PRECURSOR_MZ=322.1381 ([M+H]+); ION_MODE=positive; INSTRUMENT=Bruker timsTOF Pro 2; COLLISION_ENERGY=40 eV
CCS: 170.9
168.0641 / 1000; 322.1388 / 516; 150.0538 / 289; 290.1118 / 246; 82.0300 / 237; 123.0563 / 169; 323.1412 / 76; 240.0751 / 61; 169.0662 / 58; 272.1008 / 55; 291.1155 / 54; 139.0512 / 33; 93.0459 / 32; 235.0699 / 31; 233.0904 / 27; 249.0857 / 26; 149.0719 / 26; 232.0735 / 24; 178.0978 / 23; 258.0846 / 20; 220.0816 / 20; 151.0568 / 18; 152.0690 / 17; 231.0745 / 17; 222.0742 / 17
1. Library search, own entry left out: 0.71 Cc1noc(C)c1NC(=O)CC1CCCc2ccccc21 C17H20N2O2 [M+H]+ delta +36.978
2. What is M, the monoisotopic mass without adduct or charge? 321.1300
3. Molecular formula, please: C13H18F3N3O3
4. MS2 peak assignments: 290.1118 C12H15F3N3O2+; 272.1008 C12H13F3N3O+; 240.0751 C11H9F3N3+; 168.0641 C6H9F3NO+
5. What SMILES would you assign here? FC(F)(F)C1(O)CCN(c2cc(OC)nc(COC)n2)CC1
6. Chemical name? 1-[6-methoxy-2-(methoxymethyl)pyrimidin-4-yl]-4-(trifluoromethyl)piperidin-4-ol
